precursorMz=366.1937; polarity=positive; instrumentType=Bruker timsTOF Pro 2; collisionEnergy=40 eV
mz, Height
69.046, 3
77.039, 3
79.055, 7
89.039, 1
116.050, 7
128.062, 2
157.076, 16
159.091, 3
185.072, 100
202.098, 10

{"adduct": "[M+H]+", "diagnostic_ions": "77.039 = phenyl", "formula": "C20H23N5O2", "rdbe": "12", "groups": "amide, alcohol, benzene ring, pyrazole", "smiles": "c1ccnn1CC1CC(O)C(NC(=O)c2ccc3nnc(C)c(C)c3c2)C1"}
